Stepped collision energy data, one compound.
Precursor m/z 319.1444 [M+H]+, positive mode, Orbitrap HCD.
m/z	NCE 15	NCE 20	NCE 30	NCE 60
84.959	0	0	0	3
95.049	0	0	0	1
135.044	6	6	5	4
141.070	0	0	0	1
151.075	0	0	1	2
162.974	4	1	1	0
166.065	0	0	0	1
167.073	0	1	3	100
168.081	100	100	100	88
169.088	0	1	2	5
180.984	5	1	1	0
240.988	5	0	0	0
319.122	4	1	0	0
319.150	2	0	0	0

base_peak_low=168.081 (C12H10N+); base_peak_high=167.073 (C12H9N+)
1. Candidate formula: C20H18N2O2
2. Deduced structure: O=C(NN(c1ccccc1)c1ccccc1)c1ccc(OC)cc1
3. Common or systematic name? 4-methoxy-N',N'-diphenylbenzohydrazide
